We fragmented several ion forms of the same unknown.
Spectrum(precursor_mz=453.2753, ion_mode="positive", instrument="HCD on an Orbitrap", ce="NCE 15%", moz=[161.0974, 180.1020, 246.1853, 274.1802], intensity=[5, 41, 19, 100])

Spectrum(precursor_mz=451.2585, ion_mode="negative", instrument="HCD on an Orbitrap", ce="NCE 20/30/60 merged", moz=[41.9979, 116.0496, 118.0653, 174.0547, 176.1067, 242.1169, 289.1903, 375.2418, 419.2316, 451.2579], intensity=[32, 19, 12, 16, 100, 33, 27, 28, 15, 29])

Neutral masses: 452.2680 from 453.2753 as [M+H]+, 452.2658 from 451.2585 as [M-H]-.
- Deduce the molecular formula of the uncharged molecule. C27H36N2O4
- Main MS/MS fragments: from the [M-H]- precursor, 375.2418 C25H31N2O-, 289.1903 C17H25N2O2-, 242.1169 C15H16NO2-, 176.1067 C11H14NO-, 41.9979 CNO-
- SMILES: COC(=O)C(Cc1ccccc1)NC(=O)C(CC(C)C)NC(=O)c1ccc(C(C)(C)C)cc1
